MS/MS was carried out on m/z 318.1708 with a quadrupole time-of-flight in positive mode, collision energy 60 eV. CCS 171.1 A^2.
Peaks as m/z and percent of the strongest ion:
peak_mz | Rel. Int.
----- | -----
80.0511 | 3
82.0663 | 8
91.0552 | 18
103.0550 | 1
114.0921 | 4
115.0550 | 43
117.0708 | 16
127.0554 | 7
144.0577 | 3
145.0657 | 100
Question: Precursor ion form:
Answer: [M+H]+
Question: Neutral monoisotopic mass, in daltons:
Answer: 317.1627
Question: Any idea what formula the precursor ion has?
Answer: C18H24NO4+
Question: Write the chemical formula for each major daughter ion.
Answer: 145.0657 C10H9O+; 127.0554 C10H7+; 117.0708 C9H9+; 115.0550 C9H7+; 114.0921 C6H12NO+; 91.0552 C7H7+; 82.0663 C5H8N+
Question: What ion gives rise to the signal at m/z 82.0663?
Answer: C5H8N+
Question: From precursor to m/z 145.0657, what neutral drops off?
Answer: C8H15NO3
Question: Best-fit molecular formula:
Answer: C18H23NO4
Question: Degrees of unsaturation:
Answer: 8
Question: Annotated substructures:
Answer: amide, methoxy, benzene ring, pyrrolidine, furan
Question: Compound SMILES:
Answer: C1C(OC)CN(C(=O)Cc2c(C)oc3ccccc23)C1COC
